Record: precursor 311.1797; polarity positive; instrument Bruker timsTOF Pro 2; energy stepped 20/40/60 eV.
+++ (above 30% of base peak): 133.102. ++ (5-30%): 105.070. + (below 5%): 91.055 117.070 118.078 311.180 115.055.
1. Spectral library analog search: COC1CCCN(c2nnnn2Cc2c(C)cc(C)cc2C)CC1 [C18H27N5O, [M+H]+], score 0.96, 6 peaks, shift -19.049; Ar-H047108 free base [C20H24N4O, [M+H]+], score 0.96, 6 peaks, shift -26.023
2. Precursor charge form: [M+H]+
3. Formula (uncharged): C16H26N2O2S
4. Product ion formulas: 133.102 C10H13+; 105.070 C8H9+; 91.055 C7H7+
5. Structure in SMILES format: CCNS(=O)(=O)C1CCN(Cc2cc(C)c(C)cc2C)C1
